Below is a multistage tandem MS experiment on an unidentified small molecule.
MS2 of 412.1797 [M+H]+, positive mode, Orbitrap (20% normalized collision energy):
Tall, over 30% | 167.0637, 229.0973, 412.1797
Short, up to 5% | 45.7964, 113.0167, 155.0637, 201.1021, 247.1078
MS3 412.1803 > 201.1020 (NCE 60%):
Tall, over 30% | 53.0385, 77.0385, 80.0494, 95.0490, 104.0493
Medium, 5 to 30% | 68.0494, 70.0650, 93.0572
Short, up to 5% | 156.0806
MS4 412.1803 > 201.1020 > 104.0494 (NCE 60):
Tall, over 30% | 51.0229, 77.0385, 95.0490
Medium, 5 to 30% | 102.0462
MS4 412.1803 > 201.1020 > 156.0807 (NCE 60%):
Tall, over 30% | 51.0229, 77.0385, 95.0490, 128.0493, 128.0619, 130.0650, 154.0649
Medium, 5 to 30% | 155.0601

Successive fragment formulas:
C21H26N5O2S+ -(C9H13N3OS)-> C12H13N2O+ -(CH3NO)-> C11H10N+
formula	C21H25N5O2S
smiles	CCCOc1cn(-c2ccccc2)nc1C(=O)NC1CCN(c2nccs2)CC1
